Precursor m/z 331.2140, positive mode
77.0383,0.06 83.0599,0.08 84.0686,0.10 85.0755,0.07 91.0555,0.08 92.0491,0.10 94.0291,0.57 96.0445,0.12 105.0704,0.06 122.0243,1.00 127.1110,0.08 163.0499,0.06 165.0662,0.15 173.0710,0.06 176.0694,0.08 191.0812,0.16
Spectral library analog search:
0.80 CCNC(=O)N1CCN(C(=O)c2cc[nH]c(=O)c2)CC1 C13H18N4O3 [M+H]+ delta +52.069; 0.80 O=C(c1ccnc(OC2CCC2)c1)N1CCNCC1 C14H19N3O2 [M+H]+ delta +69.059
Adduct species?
[M+H]+
What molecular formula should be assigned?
C18H26N4O2
Assign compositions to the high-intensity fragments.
191.0812 C10H11N2O2+; 165.0662 C8H9N2O2+; 122.0243 C6H4NO2+; 96.0445 C5H6NO+; 94.0291 C5H4NO+
Functional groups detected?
amide; secondary amine; tertiary amine; pyridine; piperazine; pyrrolidine
SMILES:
O=C(c1ccnc(OC2CCC2)c1)N1CCC(N2CCNCC2)C1
Instrument:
Bruker timsTOF Pro 2
Which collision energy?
60 eV
Collision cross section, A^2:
187.4
